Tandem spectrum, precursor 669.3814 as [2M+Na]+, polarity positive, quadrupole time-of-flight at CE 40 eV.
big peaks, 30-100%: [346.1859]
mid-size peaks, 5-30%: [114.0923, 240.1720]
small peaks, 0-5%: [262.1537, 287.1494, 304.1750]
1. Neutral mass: 323.1957
2. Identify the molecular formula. C15H25N5O3
3. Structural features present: amide; methoxy; tertiary amine; piperazine; pyrrolidine
4. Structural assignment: COC1CC(C(=O)N2CCN(Cc3noc(C)n3)CC2)N(C)C1
5. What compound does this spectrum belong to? 1-[(2S,4S)-4-methoxy-1-methylpyrrolidine-2-carbonyl]-4-[(5-methyl-1,2,4-oxadiazol-3-yl)methyl]piperazine
